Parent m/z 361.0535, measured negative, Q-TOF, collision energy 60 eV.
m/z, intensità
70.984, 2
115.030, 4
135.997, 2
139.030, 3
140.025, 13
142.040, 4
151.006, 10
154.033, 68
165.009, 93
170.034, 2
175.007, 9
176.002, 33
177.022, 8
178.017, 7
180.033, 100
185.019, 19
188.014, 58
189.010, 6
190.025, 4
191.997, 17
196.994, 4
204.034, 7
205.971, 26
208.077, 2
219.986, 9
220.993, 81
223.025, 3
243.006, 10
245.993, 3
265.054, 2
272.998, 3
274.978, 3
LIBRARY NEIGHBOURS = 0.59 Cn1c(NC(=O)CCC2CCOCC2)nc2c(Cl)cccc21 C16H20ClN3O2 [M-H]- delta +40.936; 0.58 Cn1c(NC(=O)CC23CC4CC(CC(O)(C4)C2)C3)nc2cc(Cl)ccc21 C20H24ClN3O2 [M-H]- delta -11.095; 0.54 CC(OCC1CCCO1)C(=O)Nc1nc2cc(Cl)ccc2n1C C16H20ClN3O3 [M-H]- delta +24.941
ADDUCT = [M-H]-
FORMULA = C16H15ClN4O2S
FRAGMENTS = 180.033 C8H7ClN3-; 176.002 C8H3ClN3-; 154.033 C7H8NOS-
SMILES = Cn1c(NC(=O)c2csc(C3CCCO3)n2)nc2cccc(Cl)c21
NAME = N-(7-chloro-1-methyl-1H-1,3-benzodiazol-2-yl)-2-(oxolan-2-yl)-1,3-thiazole-4-carboxamide
